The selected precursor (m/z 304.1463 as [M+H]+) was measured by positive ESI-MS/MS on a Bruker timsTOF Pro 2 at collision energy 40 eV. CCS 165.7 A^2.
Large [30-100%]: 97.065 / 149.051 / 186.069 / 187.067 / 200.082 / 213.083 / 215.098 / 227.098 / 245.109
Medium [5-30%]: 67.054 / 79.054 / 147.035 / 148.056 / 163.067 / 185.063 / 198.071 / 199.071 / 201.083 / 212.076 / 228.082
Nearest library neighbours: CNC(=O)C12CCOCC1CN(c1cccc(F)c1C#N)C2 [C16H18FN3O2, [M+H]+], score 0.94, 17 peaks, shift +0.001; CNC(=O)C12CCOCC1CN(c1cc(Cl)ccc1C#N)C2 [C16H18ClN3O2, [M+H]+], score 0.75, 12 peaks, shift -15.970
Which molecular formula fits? C16H18FN3O2
Annotate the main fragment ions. 245.109 C14H14FN2O+, 187.067 C11H8FN2+, 149.051 C8H6FN2+
Translate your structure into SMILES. CNC(=O)C12CCOCC1CN(c1ccc(F)cc1C#N)C2
